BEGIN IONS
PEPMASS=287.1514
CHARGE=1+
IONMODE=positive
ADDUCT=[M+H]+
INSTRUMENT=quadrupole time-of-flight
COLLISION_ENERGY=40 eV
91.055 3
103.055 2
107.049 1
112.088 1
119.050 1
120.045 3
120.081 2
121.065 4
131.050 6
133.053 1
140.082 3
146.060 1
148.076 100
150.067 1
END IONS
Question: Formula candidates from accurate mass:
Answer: C15H18N4O2 (+4.0 ppm), C15H26OS2 (+5.6 ppm), C14H22O6 (+8.7 ppm); 23 CHNOPSFCl formulas within 10 ppm
Question: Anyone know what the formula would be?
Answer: C15H18N4O2
Question: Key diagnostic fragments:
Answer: 91.055 = benzyl/tropylium
Question: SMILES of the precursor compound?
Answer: CN(C(=O)C1NCCOc2ccccc21)c1cnn(C)c1
Question: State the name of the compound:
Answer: N-methyl-N-(1-methyl-1H-pyrazol-4-yl)-2,3,4,5-tetrahydro-1,4-benzoxazepine-5-carboxamide
